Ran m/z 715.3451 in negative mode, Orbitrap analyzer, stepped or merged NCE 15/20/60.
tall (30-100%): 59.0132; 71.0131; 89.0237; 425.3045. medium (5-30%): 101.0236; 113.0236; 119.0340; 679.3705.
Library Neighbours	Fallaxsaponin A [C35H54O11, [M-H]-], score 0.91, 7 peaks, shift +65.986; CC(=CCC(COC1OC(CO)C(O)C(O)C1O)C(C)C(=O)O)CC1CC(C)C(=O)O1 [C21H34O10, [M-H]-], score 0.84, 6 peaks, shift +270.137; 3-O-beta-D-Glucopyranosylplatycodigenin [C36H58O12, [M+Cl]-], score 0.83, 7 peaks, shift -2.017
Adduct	[M+Cl]-
Formula	C36H56O12
Fragments	119.0340 C4H7O4-; 113.0236 C5H5O3-; 101.0236 C4H5O3-; 89.0237 C3H5O3-; 71.0131 C3H3O2-; 59.0132 C2H3O2-
Np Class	Terpenoids > Triterpenoids
Smiles	O=C(O)C1(C)C(OC2OC(CO)C(O)C(O)C2O)C(O)CC2(C)C1CCC1(C)C2CC=C2C3CC(C)(C)CCC3(C(=O)O)CCC21CO
Name	Tenuifolin
Main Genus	Polygala
